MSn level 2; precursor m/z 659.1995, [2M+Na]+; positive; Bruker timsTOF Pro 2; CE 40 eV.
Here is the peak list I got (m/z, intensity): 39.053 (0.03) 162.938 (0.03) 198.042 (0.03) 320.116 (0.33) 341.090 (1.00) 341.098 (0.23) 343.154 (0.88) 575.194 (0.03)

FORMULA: C16H18N2O3S
